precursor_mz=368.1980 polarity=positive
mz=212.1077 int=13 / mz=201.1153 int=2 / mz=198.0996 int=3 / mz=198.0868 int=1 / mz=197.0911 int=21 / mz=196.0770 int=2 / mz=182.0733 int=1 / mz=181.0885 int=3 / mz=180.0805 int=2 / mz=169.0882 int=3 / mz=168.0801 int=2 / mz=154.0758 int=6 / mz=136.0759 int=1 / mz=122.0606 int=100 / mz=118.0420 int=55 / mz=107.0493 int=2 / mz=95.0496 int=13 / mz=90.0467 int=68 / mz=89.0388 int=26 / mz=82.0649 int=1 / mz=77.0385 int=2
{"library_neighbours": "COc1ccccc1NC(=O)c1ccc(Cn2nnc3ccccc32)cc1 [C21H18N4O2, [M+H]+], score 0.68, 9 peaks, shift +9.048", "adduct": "[M+H]+", "formula": "C21H25N3O3", "fragments": "122.0606 C7H8NO+; 90.0467 C7H6+; 89.0388 C7H5+", "smiles": "COc1ccc(NC(=O)c2ccc(CN3CCCC(C(N)=O)C3)cc2)cc1", "instrument": "Bruker timsTOF Pro 2", "collision_energy": "60 eV", "ccs": "202.6"}
